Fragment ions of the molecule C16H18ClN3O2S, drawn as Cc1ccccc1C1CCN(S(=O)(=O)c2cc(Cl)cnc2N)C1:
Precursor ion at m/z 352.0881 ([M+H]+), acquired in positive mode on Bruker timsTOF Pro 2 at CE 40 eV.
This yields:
LARGE [> 30 %]: 160.1130, 127.0068
MEDIUM [5–30 %]: 219.9953, 192.9845, 190.9688, 145.1024, 145.0175, 143.0867, 143.0017, 131.0859, 130.0786, 129.0225, 128.0630, 117.0711, 111.9955, 105.0706, 99.9957
SMALL [≤ 5 %]: 139.0053, 132.0815, 91.0546
Ion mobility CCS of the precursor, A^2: 172.1
